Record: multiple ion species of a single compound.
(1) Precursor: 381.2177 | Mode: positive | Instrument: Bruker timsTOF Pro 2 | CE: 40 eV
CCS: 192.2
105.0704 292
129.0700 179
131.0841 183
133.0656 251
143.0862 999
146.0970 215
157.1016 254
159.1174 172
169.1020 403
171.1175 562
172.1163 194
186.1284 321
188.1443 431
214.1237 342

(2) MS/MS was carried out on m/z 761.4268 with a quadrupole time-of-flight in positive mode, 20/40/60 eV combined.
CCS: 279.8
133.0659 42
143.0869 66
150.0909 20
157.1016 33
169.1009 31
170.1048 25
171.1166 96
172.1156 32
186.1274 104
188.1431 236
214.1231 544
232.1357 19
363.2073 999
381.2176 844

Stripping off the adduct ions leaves 380.2104 from 381.2177 as [M+H]+; 380.2098 from 761.4268 as [2M+H]+.
Formula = C23H28N2O3
Fragments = from the [2M+H]+ precursor, 381.2176 C23H29N2O3+; 363.2073 C23H27N2O2+; 214.1231 C14H16NO+; 188.1431 C13H18N+; 186.1274 C13H16N+
Smiles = Cc1cccc(CC2(O)CCN(C(=O)NCC3COc4ccccc43)CC2)c1
